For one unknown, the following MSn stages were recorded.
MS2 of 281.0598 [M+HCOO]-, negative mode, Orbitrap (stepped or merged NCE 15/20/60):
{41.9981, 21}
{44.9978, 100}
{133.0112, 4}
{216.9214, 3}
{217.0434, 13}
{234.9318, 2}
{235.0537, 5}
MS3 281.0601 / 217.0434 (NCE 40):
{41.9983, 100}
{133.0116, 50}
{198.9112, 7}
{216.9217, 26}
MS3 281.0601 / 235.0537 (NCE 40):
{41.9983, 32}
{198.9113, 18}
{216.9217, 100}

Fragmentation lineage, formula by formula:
C12H13N2O4S-, minus CH4O3 gives C11H9N2OS-
C12H13N2O4S-, minus CH2O2 gives C11H11N2O2S-
- Molecular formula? C11H12N2O2S
- Based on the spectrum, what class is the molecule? Organoheterocyclic compounds > Benzothiophenes > 1-benzothiophenes
- Structure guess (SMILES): CC(c1cc2ccccc2s1)N(O)C(N)=O
- Record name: Zileuton
